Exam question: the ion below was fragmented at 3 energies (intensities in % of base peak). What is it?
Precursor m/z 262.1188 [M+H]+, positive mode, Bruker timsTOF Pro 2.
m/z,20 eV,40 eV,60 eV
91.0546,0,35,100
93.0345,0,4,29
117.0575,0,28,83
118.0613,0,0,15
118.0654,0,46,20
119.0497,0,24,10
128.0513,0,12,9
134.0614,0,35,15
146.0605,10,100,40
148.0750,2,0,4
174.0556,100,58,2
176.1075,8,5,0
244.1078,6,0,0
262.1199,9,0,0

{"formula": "C13H15N3O3", "smiles": "Cc1c(C(=O)O)nnn1-c1ccc(OC(C)C)cc1"}
